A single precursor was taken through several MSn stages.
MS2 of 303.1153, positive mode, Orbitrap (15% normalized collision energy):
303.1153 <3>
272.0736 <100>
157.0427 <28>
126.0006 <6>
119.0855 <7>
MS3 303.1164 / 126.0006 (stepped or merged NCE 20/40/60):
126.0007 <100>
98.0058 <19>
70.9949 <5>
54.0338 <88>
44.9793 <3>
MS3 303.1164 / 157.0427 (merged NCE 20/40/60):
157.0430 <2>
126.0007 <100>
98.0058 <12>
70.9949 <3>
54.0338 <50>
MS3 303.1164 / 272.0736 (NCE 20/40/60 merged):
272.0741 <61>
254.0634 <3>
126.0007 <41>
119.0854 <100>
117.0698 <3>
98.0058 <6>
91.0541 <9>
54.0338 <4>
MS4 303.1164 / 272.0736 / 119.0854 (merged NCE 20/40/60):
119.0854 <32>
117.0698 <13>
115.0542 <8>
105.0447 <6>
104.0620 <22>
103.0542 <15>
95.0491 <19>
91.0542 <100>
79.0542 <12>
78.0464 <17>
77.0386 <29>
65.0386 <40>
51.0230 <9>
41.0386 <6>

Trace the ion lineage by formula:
C16H19N2O2S+, minus C11H15NO gives C5H4NOS+
C16H19N2O2S+, minus C10H10O gives C6H9N2OS+
C16H19N2O2S+, minus CH5N gives C15H14NO2S+, minus C6H3NO2S gives C9H11+
What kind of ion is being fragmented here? [M+H]+. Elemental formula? C16H18N2O2S. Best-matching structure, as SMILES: Cc1ccc(CC(=O)Nc2sccc2C(=O)NC)c(C)c1.
